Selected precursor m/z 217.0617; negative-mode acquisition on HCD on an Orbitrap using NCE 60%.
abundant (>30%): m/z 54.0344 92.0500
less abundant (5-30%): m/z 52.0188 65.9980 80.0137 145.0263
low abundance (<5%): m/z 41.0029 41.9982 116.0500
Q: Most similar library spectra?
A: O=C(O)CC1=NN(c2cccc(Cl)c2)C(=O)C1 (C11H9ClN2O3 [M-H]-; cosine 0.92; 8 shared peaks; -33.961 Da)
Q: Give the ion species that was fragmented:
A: [M-H]-
Q: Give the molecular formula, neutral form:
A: C11H10N2O3
Q: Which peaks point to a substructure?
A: 41.9982 = cyanate
Q: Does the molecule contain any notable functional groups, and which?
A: carboxylic acid; lactam; benzene ring
Q: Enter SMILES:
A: O=C(O)CC1=NN(c2ccccc2)C(=O)C1
